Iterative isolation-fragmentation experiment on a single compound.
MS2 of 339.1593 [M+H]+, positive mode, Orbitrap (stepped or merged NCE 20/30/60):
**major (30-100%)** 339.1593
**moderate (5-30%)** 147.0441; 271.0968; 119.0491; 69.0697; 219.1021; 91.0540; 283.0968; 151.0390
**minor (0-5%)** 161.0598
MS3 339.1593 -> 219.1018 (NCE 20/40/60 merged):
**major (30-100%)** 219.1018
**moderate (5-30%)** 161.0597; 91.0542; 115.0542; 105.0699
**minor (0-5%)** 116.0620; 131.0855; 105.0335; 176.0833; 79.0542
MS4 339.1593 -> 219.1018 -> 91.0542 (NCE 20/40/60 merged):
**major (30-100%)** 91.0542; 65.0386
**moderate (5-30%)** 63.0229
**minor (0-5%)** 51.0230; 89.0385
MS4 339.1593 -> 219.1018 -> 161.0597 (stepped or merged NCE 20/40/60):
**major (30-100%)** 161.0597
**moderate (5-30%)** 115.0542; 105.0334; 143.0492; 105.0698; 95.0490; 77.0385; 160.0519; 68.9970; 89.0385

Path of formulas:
C21H23O4+ -(C8H8O)-> C13H15O3+ -(C6H8O3)-> C7H7+
C21H23O4+ -(C8H8O)-> C13H15O3+ -(C3H6O)-> C10H9O2+
{"formula": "C21H22O4", "name": "Bavachinin", "smiles": "COc1cc2c(cc1CC=C(C)C)C(=O)CC(c1ccc(O)cc1)O2", "reported_from": "Cullen corylifolium"}
